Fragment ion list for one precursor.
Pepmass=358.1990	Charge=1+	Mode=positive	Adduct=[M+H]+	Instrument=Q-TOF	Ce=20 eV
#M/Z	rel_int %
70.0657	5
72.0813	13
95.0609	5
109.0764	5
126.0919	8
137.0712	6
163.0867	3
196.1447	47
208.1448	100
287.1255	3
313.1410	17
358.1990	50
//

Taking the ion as [M+H]+, the neutral mass is 358.1990 - 1.0073 = 357.1917 Da.
At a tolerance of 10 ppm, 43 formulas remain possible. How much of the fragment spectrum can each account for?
C17H23N7O2 +1.1 ppm, 89%
C17H31N3OS2 +2.4 ppm, 89%
C15H28N5O3P -3.5 ppm, 82%
Coverage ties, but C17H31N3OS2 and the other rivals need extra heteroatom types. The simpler C17H23N7O2 is right (+1.1 ppm; RDBE 10).
Taking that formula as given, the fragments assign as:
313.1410 C15H17N6O2+, loss of dimethylamine or ethylamine (C2H7N)
208.1448 C11H18N3O+, loss of C6H6N4O
196.1447 C10H18N3O+, loss of C7H6N4O
137.0712 C7H9N2O+, loss of C10H15N5O
126.0919 C7H12NO+, loss of C10H12N6O
72.0813 C4H10N+, loss of C13H14N6O2
70.0657 C4H8N+, loss of C13H16N6O2
Product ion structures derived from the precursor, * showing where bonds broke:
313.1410 *CCOC(CNc1ncnc2onc(C)c12)C(*)c1cnn(C)c1
208.1448 *CC1OCCN(CC)C1c1cnn(C)c1
196.1447 *C1OCCN(CC)C1c1cnn(C)c1
126.0919 *CC1OCCN(CC)C1*
It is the C17H23N7O2 compound drawn as CCN1CCOC(CNc2ncnc3onc(C)c23)C1c1cnn(C)c1.
